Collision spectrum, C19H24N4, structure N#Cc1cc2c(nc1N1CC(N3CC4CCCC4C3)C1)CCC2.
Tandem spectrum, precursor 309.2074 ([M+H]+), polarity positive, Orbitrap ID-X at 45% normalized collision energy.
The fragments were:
big peaks, over 30% | 124.1116 [C8H14N+], 198.1022 [C12H12N3+]
mid-size peaks, 5 to 30% | 138.1274 [C9H16N+], 150.1273 [C10H16N+], 172.0866 [C10H10N3+], 200.1180 [C12H14N3+]
small peaks, up to 5% | 81.0695 [C6H9+], 112.1115 [C7H14N+], 136.1118 [C9H14N+], 170.0709 [C10H8N3+], 309.2074 [C19H25N4+]
